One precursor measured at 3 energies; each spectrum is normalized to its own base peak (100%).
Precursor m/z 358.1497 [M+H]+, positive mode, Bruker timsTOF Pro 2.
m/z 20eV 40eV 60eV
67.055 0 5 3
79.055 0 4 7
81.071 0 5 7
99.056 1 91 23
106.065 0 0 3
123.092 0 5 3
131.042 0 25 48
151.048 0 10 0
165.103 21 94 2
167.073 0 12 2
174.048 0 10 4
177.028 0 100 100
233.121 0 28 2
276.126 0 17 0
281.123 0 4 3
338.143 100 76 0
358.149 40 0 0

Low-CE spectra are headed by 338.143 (C15H18F2N5O2+); high-CE spectra are headed by 177.028 (C6H4F3N2O+).
Question: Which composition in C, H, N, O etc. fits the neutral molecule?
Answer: C15H18F3N5O2
Question: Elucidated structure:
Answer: Cc1nnc(CC2CCC(NC(=O)c3cc(C(F)(F)F)nn3C)C2)o1
